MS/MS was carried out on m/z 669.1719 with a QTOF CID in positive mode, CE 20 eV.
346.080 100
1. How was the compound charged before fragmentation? [2M+Na]+
2. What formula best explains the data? C17H13N3O4
3. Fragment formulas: 346.080 C17H13N3NaO4+
